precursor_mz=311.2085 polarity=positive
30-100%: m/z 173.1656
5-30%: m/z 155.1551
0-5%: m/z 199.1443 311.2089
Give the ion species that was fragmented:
[M+H]+
Which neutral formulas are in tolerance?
C15H26N4O3 (+2.4 ppm), C9H27N8O2P (+5.7 ppm), C15H29ClF2N2 (+8.0 ppm), C10H24F2N8O (-9.3 ppm); 13 CHNOPSFCl formulas within 10 ppm
Elemental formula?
C15H26N4O3
Parent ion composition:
C15H27N4O3+
Candidate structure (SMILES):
Cc1cc(CNC(=O)N2CCN(CC(C)(C)O)CC2C)on1
Instrument:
Bruker timsTOF Pro 2
Which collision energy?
20 eV
Collision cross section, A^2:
168.8
